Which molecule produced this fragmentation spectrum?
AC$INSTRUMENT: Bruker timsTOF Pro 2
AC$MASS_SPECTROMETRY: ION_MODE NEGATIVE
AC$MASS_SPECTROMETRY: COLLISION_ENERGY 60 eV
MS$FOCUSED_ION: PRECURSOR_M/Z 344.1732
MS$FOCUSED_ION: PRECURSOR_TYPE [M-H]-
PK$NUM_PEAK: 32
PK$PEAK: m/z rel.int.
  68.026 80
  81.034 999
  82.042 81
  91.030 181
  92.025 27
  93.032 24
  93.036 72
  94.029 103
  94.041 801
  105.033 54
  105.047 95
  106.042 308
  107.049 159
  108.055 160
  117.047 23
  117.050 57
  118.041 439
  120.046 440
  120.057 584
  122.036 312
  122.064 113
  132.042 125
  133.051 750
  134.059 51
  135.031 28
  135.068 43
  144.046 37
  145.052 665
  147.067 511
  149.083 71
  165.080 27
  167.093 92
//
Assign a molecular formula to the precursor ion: C17H22N5O3-. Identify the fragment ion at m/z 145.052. C7H5N4-. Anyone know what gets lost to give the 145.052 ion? C10H17NO3. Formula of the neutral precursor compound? C17H23N5O3. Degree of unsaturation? 9. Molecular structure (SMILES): COc1ccccc1CNC(=O)CN1CC(OC)CC1c1ncn[nH]1.
